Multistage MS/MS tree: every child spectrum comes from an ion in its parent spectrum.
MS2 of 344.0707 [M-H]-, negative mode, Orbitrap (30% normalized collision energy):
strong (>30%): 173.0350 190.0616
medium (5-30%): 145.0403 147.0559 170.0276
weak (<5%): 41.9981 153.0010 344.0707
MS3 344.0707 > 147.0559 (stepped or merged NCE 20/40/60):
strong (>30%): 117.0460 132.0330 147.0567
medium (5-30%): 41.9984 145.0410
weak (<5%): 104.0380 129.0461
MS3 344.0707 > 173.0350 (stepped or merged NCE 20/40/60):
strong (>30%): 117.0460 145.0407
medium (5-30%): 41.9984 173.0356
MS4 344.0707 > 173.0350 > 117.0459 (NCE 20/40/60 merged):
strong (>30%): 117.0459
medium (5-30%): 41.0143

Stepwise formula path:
C16H14N3O4S- -(C8H7NO3S)-> C8H7N2O-
C16H14N3O4S- -(C7H9NO2S)-> C9H5N2O2- -(C2O2)-> C7H5N2-
FORMULA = C16H15N3O4S
SMILES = O=C(O)CC(NC(=O)Cn1c(=O)[nH]c2ccccc21)c1cccs1
